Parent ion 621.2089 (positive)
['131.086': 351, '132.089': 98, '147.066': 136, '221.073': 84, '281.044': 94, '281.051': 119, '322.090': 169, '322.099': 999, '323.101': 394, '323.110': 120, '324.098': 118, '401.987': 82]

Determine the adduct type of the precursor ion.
[2M+Na]+
Neutral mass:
299.1092
What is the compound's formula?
C16H17N3OS
Determine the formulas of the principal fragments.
322.099 C16H17N3NaOS+; 131.086 C10H11+
What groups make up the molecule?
amide, benzene ring
Give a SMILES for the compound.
O=C(c1cnsn1)N(C1CC1)C1CCCc2ccccc21
Common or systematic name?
N-cyclopropyl-N-(1,2,3,4-tetrahydronaphthalen-1-yl)-1,2,5-thiadiazole-3-carboxamide
Which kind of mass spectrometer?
Bruker timsTOF Pro 2
Collision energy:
60 eV
Collision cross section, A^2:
231.6
